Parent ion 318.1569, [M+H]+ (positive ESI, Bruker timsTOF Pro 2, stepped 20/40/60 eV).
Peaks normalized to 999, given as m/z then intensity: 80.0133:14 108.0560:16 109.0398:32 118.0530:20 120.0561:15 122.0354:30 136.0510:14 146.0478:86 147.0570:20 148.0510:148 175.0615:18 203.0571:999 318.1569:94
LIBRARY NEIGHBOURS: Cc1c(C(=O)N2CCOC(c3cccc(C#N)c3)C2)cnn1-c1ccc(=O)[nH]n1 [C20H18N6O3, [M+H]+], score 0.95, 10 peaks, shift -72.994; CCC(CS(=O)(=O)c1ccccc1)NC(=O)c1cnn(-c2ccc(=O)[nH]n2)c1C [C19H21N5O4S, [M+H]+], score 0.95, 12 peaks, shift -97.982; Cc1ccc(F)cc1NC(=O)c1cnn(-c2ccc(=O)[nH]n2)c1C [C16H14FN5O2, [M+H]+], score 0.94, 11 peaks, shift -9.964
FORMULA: C15H19N5O3
RDBE: 9
SMILES: CCC1CN(C(=O)c2cnn(-c3ccc(=O)[nH]n3)c2C)CCO1
